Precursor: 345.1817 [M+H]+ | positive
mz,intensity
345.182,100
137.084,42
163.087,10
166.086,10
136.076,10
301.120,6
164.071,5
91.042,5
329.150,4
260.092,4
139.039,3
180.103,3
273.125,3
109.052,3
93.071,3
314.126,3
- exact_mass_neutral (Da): 344.1736
- Which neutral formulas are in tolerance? C12H21F5N6 (-1.1 ppm), C19H24N2O4 (+2.4 ppm), C14H25ClN6O2 (+4.9 ppm), C19H24F4O (-5.5 ppm), C12H21FN8O3 (+6.9 ppm); 52 CHNOPSFCl formulas within 10 ppm
- Neutral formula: C19H24N2O4
- Main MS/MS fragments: 301.120 C16H17N2O4+; 166.086 C9H12NO2+; 163.087 C9H11N2O+; 137.084 C8H11NO+; 136.076 C8H10NO+
- Putative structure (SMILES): CCCc1cc(C(=O)N(CC)c2ccc(OC)c(OC)c2)cc(=O)[nH]1
- Any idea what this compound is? N-(3,4-dimethoxyphenyl)-N-ethyl-2-oxo-6-propyl-1,2-dihydropyridine-4-carboxamide
- MS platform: Bruker timsTOF Pro 2
- Energy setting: stepped 20/40/60 eV
- Collision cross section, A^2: 185.7
